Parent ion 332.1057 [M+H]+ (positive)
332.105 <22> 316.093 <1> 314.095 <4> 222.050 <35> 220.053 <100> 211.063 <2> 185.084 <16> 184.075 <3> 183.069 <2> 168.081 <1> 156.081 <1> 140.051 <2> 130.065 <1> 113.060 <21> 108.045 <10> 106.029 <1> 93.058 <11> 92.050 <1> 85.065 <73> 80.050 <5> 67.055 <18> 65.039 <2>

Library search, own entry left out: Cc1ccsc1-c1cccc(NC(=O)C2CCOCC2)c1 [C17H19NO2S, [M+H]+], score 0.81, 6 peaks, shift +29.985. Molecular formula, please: C18H18ClNO3. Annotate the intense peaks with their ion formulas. 220.053 C12H11ClNO+, 185.084 C12H11NO+, 113.060 C6H9O2+, 85.065 C5H9O+, 67.055 C5H7+. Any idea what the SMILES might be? O=C(Nc1ccccc1Oc1ccccc1Cl)C1CCOCC1. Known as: N-[2-(2-chlorophenoxy)phenyl]oxane-4-carboxamide. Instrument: Bruker timsTOF Pro 2. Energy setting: 20/40/60 eV combined. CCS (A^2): 176.6.
